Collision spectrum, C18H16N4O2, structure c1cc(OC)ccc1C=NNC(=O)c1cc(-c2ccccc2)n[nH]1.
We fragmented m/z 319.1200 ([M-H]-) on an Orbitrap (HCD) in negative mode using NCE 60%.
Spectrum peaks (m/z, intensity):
ions = [(118.0291,100,"C7H4NO-"),(41.9980,75,"CNO-"),(143.0607,68,"C9H7N2-"),(65.0139,29,"C3HN2-"),(115.0547,4),(168.0558,3,"C10H6N3-"),(141.0337,2),(186.0662,2,"C10H8N3O-")]
